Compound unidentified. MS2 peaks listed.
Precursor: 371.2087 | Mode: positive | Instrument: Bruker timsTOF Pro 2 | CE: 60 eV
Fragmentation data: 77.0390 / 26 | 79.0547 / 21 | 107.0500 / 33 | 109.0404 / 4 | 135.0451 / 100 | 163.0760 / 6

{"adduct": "[M+H]+", "neutral_mass": "370.2005", "precursor_ion": "C20H27N4O3+", "fragments": "135.0451 C8H7O2+, 107.0500 C7H7O+, 77.0390 C6H5+", "diagnostic_ions": "77.0390 = phenyl", "formula": "C20H26N4O3", "rdbe": "10", "groups": "amide, benzene ring, piperidine, pyrazole", "smiles": "CCOc1ccc(C(=O)N2CCC(NC(=O)c3cnn(C)c3)CC2)cc1C"}
